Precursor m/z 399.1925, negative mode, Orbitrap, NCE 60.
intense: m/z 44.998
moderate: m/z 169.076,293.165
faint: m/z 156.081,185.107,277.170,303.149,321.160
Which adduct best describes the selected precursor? [M+HCOO]-
Best-fit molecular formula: C21H26N2O3
What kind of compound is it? Alkaloids and derivatives / Yohimbine alkaloids
Identify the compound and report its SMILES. COC(=O)C1C(O)CCC2CN3CCc4c([nH]c5ccccc45)C3CC21
Family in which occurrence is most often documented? Apocynaceae
